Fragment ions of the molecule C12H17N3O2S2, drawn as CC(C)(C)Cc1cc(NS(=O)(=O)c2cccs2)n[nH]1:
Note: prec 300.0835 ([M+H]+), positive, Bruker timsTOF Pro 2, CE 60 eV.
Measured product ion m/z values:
strong (>30%): 96.056 [C4H6N3+] 97.064
medium (5-30%): 66.035 [C4H4N+]
weak (<5%): 98.990 68.050 148.022 130.962 [C4H3OS2+] 151.033 152.118 [C8H14N3+] 190.134 108.082 [C7H10N+] 98.006 110.006 94.065 133.065 137.017
CCS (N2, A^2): 170.6
